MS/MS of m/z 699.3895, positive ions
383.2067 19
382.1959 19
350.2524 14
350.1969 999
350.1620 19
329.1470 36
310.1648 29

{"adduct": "[2M+H]+", "formula": "C20H23N5O", "fragments": "350.1969 C20H24N5O+", "rdbe": "12", "groups": "amide, benzene ring, piperidine, pyrazole", "name": "4-(3-methyl-1H-pyrazol-4-yl)-1-[3-methyl-4-(1H-pyrazol-1-yl)benzoyl]piperidine", "smiles": "Cc1cc(C(=O)N2CCC(c3c[nH]nc3C)CC2)ccc1-n1cccn1", "instrument": "Bruker timsTOF Pro 2", "collision_energy": "20 eV", "ccs": "268.6"}
